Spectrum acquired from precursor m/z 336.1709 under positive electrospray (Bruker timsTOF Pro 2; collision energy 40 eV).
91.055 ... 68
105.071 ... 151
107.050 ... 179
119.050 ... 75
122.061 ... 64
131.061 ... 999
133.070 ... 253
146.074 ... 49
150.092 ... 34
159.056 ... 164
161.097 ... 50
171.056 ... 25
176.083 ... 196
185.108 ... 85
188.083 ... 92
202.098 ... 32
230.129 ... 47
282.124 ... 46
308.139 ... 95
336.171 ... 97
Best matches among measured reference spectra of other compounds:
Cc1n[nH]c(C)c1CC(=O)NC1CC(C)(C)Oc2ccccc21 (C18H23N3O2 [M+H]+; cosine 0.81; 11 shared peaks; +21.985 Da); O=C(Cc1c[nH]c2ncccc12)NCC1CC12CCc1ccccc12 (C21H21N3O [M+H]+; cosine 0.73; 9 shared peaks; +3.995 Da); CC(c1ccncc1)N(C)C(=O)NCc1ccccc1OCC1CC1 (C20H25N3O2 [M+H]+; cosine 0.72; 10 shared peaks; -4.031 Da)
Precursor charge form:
[M+H]+
Possible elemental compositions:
C20H21N3O2 (+0.7 ppm), C14H26ClF4NO (-0.8 ppm), C17H25N3O2S (-9.3 ppm), C12H22FN5O5 (+9.3 ppm); 37 CHNOPSFCl formulas within 10 ppm
Best-fit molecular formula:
C20H21N3O2
Report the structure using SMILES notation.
O=C(Cc1c[nH]c2ncccc12)NCc1ccccc1OC1CCC1
